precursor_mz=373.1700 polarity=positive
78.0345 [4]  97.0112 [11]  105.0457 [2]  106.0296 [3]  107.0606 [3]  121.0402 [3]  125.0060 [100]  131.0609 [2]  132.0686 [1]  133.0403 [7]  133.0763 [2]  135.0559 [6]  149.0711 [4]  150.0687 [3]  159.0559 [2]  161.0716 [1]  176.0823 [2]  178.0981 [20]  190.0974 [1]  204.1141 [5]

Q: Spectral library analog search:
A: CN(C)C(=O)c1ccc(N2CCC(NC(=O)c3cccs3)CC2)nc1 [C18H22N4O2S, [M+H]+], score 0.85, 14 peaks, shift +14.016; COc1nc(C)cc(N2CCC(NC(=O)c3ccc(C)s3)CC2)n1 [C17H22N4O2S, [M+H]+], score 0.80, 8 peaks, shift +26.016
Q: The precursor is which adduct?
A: [M+H]+
Q: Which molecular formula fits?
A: C19H24N4O2S
Q: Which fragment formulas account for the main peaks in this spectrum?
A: 178.0981 C9H12N3O+; 135.0559 C7H7N2O+; 133.0403 C7H5N2O+; 125.0060 C6H5OS+; 97.0112 C5H5S+
Q: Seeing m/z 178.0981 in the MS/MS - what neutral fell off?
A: C10H13NOS
Q: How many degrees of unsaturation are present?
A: 10
Q: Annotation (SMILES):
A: c1cc(C(=O)NC2CCN(c3ccc(C(=O)NCC)cn3)CC2)sc1C
Q: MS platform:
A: Bruker timsTOF Pro 2
Q: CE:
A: 60 eV
Q: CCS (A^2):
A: 196.9
